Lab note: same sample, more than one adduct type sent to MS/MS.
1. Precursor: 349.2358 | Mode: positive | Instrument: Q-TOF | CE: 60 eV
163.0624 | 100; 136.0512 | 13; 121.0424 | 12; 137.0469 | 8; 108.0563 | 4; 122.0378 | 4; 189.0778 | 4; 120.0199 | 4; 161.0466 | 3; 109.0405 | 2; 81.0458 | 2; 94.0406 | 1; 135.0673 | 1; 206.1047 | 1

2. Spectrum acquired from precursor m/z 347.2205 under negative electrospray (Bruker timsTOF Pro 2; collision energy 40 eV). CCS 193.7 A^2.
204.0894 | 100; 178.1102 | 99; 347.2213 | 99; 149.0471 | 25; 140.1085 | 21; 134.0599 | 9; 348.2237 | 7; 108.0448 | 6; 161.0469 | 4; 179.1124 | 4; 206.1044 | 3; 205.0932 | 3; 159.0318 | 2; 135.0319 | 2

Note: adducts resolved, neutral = 348.2285 from 349.2358 as [M+H]+, 348.2278 from 347.2205 as [M-H]-.
What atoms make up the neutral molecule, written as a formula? C17H28N6O2. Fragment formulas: from the [M-H]- precursor, 204.0894 C9H10N5O-, 178.1102 C8H12N5-, 149.0471 C6H5N4O-, 140.1085 C8H14NO-, 134.0599 C8H8NO-. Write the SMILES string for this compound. O=C(Nc1cnc(N2CCNCC2)nc1)N1CCCC(CCO)CC1.
